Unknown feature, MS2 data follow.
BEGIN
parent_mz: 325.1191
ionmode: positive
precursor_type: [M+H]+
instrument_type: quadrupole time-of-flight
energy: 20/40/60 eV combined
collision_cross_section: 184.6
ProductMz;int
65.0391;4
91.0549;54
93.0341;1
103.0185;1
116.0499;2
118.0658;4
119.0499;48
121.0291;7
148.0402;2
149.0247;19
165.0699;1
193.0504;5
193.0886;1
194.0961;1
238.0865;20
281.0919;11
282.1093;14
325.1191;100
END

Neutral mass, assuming [M+H]+: 325.1191 - 1.0073 = 324.1118 Da.
Mass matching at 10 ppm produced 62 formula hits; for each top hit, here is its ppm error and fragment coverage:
C14H23F2O2PS -1.9 ppm, 87%
C18H16N2O4 +2.5 ppm, 93%
C13H17ClN6O2 +5.2 ppm, 92%
C12H17N6O3P +5.7 ppm, 93%
Parsimony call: C18H16N2O4 (+2.5 ppm, RDBE 12) beats C12H17N6O3P, which covers the fragments equally but needs more heteroatom kinds.
With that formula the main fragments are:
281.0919 C16H13N2O3+, loss of C2H4O
121.0291 C7H5O2+, loss of C11H12N2O2
119.0499 C8H7O+, loss of C10H10N2O3
91.0549 C7H7+, loss of C11H10N2O4
Verdict: c1cccc(C)c1-c1nnc(-c2ccc(C(=O)OCCO)cc2)o1 (formula C18H16N2O4).
